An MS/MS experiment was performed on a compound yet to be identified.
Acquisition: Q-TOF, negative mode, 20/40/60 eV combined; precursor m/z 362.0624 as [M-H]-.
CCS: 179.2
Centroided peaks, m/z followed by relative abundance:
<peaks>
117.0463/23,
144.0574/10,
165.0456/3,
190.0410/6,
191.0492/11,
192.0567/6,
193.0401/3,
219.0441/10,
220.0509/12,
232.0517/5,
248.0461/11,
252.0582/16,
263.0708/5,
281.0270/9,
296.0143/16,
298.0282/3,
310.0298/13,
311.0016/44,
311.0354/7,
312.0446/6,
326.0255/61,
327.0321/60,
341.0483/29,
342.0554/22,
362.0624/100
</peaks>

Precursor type [M-H]-; M(neutral) = 362.0624 + 1.0073 = 363.0697 Da.
124 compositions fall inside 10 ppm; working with C16H14FN3O4S (+2.1 ppm; RDBE 11).
My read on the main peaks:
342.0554 C16H12N3O4S-, loss of hydrogen fluoride (FH)
327.0321 C15H9N3O4S-, loss of CH4F
326.0255 C15H8N3O4S-, loss of CH5F
312.0446 C15H10N3O3S-, loss of CH3FO
311.0016 C14H5N3O4S-, loss of C2H8F
Suggested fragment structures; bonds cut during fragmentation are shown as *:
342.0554 *c1cc(OC)c(OC)cc1S(=O)(=O)Nc1cnc2ccccc2n1
Everything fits 2-fluoro-4,5-dimethoxy-N-(quinoxalin-2-yl)benzene-1-sulfonamide, C16H14FN3O4S, SMILES COc1cc(F)c(S(=O)(=O)Nc2cnc3ccccc3n2)cc1OC.
